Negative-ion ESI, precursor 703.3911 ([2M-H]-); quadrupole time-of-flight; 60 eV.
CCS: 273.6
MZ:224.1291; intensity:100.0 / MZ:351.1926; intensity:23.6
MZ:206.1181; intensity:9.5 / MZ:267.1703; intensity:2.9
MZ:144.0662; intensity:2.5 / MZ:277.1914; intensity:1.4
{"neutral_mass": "352.1998", "formula": "C18H28N2O5", "precursor_ion": "C36H55N4O10-", "fragments": "351.1926 C18H27N2O5-, 224.1291 C12H18NO3-, 206.1181 C12H16NO2-", "smiles": "CC1CCC(N2CC(C(=O)N3CCOC(CC(=O)O)C3)CC2=O)CC1", "name": "2-{4-[1-(4-methylcyclohexyl)-5-oxopyrrolidine-3-carbonyl]morpholin-2-yl}acetic acid"}
